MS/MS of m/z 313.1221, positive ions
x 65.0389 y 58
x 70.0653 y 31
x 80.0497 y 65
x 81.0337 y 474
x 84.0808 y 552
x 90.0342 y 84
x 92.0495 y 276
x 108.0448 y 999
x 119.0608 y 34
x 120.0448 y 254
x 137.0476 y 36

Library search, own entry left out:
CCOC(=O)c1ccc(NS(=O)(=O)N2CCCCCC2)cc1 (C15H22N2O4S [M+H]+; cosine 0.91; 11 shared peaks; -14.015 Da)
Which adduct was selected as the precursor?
[M+H]+
Formulas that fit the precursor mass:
C14H20N2O4S (+1.4 ppm), C8H21N6O3PS (+4.7 ppm), C14H17FN2O5 (+8.6 ppm), C14H21ClN4S (-8.7 ppm); 50 CHNOPSFCl formulas within 10 ppm
Which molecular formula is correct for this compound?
C14H20N2O4S
Best-matching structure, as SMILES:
CCOC(=O)c1ccc(NS(=O)(=O)N2CCCCC2)cc1
MS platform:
Bruker timsTOF Pro 2
CE:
60 eV
CCS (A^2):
173.9
